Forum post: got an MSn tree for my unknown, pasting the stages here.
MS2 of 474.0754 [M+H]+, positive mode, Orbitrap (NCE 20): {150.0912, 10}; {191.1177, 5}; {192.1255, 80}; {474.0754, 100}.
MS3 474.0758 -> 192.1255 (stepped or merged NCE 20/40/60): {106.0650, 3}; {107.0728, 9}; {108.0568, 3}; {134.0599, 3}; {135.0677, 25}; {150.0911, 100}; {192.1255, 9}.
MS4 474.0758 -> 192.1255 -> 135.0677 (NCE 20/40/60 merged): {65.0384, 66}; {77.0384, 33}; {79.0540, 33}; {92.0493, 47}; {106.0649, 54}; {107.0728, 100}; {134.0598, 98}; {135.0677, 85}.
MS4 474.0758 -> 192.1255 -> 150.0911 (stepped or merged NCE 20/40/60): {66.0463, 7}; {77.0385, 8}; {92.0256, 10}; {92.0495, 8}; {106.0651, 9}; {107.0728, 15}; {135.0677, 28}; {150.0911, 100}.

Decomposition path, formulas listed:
C19H19F3N3O4S2+ -(C8H3F3NO3S2)-> C11H16N2O+ -(C3H7N)-> C8H9NO+
C19H19F3N3O4S2+ -(C8H3F3NO3S2)-> C11H16N2O+ -(C2H4N)-> C9H12NO+
{"formula": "C19H18F3N3O4S2", "smiles": "COc1cccc(N2CCN(S(=O)(=O)c3cc(-c4cc(C(F)(F)F)on4)cs3)CC2)c1", "name": "1-(3-METHOXYPHENYL)-4-({4-[5-(TRIFLUOROMETHYL)-1,2-OXAZOL-3-YL]THIOPHEN-2-YL}SULFONYL)PIPERAZINE"}
